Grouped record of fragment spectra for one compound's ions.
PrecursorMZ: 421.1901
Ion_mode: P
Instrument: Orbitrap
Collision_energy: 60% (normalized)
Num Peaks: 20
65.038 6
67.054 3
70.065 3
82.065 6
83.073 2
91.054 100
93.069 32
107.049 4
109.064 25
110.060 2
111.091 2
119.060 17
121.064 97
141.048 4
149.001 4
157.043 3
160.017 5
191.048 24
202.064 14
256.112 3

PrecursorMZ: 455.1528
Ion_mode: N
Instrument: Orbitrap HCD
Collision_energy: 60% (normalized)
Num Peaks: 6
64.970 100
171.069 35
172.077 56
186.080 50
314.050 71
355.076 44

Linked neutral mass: 420.1828 from 421.1901 as [M+H]+, 420.1834 from 455.1528 as [M+Cl]-
- Formula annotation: C20H28N4O4S
- Dominant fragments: from the [M+H]+ precursor, 191.048 C6H11N2O3S+; 121.064 C8H9O+; 109.064 C7H9O+; 93.069 C7H9+; 91.054 C7H7+
- Structure, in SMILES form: C1CN(S(=O)(=O)c2cn(C(C)C)cn2)CCC1C(=O)NCc1ccccc1OC
- What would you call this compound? N-[(2-METHOXYPHENYL)METHYL]-1-{[1-(PROPAN-2-YL)-1H-IMIDAZOL-4-YL]SULFONYL}PIPERIDINE-4-CARBOXAMIDE
